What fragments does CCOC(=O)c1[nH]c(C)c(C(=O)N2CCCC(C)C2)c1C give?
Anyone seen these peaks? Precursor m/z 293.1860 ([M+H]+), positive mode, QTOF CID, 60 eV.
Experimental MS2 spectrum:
* [79.018]=19 C5H3O+
* [83.085]=4 C6H11+
* [84.081]=9 C5H10N+
* [92.050]=11 C6H6N+
* [98.097]=9 C6H12N+
* [120.045]=12 C7H6NO+
* [148.040]=100 C8H6NO2+
